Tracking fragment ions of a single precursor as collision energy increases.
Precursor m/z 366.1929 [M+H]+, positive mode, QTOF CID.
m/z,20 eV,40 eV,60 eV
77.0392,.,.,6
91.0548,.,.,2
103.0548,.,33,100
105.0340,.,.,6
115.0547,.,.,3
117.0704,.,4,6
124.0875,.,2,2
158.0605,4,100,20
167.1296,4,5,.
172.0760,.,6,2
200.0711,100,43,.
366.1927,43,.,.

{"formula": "C20H23N5O2", "smiles": "Cn1cc(N2CCN(C(=O)CCc3ncc(-c4ccccc4)o3)CC2)cn1"}
